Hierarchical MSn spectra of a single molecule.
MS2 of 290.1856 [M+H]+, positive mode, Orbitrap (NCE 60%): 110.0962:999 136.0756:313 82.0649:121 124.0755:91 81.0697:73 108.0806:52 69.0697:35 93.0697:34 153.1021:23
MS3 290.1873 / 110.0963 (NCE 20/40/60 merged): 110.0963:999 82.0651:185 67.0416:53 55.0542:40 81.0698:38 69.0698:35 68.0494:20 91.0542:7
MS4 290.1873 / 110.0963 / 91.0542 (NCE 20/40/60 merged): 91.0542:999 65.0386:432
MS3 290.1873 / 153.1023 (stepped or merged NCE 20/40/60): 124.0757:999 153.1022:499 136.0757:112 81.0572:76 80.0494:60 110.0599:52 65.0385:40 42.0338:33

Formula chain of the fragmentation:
C16H24N3O2+, minus C9H12N2O2 gives C7H12N+, minus H5N gives C7H7+
C16H24N3O2+, minus C8H11NO gives C8H13N2O+
1. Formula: C16H23N3O2
2. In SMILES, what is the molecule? C1CNC2CCCC12C(=O)NCCc1ccnc(OC)c1
